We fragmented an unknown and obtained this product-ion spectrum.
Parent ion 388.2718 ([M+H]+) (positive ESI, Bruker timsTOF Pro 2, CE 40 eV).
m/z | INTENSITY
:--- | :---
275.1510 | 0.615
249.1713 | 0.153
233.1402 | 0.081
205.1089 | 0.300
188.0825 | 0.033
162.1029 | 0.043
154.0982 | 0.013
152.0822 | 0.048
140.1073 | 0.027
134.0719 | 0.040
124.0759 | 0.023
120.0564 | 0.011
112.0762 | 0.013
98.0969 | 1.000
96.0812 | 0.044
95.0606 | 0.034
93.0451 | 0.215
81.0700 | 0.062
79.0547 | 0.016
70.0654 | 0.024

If [M+H]+ is correct, the neutral compound is 388.2718 - 1.0073 = 387.2645 Da.
Accurate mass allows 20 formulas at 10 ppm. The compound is C21H33N5O2 (+2.8 ppm, 8 rings plus double bonds).
Fragment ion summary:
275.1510 C14H19N4O2+, loss of C7H15N
249.1713 C13H21N4O+, loss of C8H13NO
233.1402 C12H17N4O+, loss of C9H17NO
205.1089 C10H13N4O+, loss of C11H21NO
98.0969 C6H12N+, loss of C15H22N4O2
93.0451 C5H5N2+, loss of C16H29N3O2
81.0700 C6H9+, loss of C15H25N5O2
Substructure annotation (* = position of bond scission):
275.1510 *C(=O)N1CCCC(N(Cc2cncnc2)C(C)=O)CC1
249.1713 *N1CCCC(N(Cc2cncnc2)C(C)=O)CC1
93.0451 *Cc1cncnc1
81.0700 *C1CCC(*)CC1
The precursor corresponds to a C21H33N5O2 species with structure CC(=O)N(Cc1cncnc1)C1CCCN(C(=O)NC2CCC(C)CC2)CC1.
